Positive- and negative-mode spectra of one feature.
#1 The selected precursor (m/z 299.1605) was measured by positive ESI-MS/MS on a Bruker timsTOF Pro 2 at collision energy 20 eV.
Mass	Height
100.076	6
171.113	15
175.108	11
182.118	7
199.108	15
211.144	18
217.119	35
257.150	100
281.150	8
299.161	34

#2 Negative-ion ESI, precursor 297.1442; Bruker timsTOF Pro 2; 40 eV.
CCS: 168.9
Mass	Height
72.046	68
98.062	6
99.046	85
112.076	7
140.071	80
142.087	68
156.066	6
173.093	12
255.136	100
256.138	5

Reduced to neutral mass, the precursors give 298.1532 from 299.1605 as [M+H]+, 298.1515 from 297.1442 as [M-H]-.
FORMULA	C14H22N2O5
FRAGMENTS	from the [M-H]- precursor, 255.136 C12H19N2O4-, 142.087 C7H12NO2-, 140.071 C7H10NO2-, 99.046 C5H7O2-, 72.046 C3H6NO-
SMILES	CC(=O)N(CC(=O)O)CC1CN(C(=O)C2CCC2)CCO1
